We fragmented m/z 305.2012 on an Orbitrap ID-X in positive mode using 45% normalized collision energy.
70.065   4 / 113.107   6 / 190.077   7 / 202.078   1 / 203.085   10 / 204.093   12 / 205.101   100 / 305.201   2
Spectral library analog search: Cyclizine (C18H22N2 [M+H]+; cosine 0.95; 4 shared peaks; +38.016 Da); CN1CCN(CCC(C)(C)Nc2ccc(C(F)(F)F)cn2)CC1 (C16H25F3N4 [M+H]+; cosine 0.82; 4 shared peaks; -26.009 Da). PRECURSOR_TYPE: [M+H]+. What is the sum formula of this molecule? C21H24N2. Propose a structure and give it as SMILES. CN1CCN(CC2c3ccccc3C=Cc3ccccc32)CC1.
